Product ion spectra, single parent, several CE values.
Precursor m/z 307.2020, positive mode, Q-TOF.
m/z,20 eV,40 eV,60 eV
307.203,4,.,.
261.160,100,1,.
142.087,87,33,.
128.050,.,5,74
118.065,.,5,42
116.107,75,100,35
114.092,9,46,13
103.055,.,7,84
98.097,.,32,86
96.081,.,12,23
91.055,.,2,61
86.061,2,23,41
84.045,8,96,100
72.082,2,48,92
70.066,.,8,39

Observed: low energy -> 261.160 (C15H21N2O2+) base peak; high energy -> 84.045 (C4H6NO+) base peak.
Question: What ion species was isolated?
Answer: [M+H]+
Question: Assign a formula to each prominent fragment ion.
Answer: 261.160 C15H21N2O2+, 142.087 C7H12NO2+, 128.050 C9H6N+, 118.065 C8H8N+, 116.107 C6H14NO+, 114.092 C6H12NO+, 103.055 C8H7+, 98.097 C6H12N+
Question: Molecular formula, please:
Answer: C17H26N2O3
Question: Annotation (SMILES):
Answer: CCOC(CNC(=O)N1CCCOC(C)C1)c1ccccc1
